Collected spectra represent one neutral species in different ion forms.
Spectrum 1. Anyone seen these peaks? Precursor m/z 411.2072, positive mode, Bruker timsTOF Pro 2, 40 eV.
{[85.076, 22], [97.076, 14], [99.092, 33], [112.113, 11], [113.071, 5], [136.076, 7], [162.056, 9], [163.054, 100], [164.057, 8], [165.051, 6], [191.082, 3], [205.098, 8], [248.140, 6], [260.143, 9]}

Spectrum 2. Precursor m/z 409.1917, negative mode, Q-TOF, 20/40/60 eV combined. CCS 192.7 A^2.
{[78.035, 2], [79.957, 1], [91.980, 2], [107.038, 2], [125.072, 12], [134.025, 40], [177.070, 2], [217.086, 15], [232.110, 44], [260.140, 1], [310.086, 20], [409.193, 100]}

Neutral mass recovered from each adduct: 410.1999 from 411.2072 as [M+H]+, 410.1990 from 409.1917 as [M-H]-.
{"formula": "C19H30N4O4S", "fragments": "from the [M-H]- precursor, 310.086 C13H16N3O4S-; 232.110 C12H14N3O2-; 134.025 C7H4NO2-; 125.072 C6H9N2O-", "smiles": "COc1ccc(NC(=O)CN2CCN(S(=O)(=O)N3CCCCCC3)CC2)cc1"}
